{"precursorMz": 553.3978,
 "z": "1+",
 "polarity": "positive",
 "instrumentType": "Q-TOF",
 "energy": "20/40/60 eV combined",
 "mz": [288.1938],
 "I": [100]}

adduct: [2M+Na]+
formula: C16H27NO2
fragments: 288.1938 C16H27NNaO2+
